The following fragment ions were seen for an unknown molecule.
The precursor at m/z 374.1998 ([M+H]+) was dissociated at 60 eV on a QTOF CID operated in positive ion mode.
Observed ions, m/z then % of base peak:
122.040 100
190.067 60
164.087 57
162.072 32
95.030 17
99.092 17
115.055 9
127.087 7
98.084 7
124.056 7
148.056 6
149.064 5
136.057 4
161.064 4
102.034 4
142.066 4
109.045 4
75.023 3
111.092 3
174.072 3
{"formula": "C19H24FN5O2", "smiles": "Cc1noc(CN2CCN(C(=O)C3CCN(c4ccccc4F)C3)CC2)n1"}
